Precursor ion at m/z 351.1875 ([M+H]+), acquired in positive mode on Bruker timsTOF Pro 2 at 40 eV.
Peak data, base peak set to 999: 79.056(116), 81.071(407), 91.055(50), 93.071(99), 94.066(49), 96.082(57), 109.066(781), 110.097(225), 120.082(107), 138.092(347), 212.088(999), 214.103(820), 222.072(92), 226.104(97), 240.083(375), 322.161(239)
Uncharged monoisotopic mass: 350.1794. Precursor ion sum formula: C22H24FN2O+. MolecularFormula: C22H23FN2O. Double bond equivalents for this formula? 12. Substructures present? amide; secondary amine; benzene ring; piperidine; aryl fluoride. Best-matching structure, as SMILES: O=C(C1CC12CCNCC2)N1CCc2cc(-c3cccc(F)c3)ccc21.
